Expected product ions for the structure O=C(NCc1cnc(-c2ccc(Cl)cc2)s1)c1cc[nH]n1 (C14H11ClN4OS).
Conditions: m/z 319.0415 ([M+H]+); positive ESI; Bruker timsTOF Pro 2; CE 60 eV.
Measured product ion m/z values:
```text
70.9955; 29,
95.0244; 100 "C4H3N2O+",
102.0342; 6,
111.0001; 21 "C6H4Cl+",
120.0031; 6,
138.0109; 76,
154.9720; 94,
164.0263; 22,
174.0376; 20 "C10H8NS+",
195.9985; 43 "C9H7ClNS+",
207.9986; 20 "C10H7ClNS+",
209.0055; 15
```
Collision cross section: 175.8
